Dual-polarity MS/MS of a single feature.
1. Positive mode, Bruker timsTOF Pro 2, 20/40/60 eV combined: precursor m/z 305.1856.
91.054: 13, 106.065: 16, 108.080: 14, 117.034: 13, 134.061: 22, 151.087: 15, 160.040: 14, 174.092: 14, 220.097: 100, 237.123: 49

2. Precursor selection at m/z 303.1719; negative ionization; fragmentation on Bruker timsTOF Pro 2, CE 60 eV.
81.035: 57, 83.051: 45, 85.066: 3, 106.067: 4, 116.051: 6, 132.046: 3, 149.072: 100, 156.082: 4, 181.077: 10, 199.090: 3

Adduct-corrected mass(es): 304.1783 from 305.1856 as [M+H]+; 304.1792 from 303.1719 as [M-H]-.
What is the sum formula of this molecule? C17H24N2O3. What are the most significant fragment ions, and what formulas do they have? from the [M-H]- precursor, 156.082 C11H10N-, 149.072 C8H9N2O-, 116.051 C8H6N-, 83.051 C5H7O-, 81.035 C5H5O-. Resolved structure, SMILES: CCC(OC1CCCC1)C(=O)Nc1cc(C(N)=O)ccc1C.
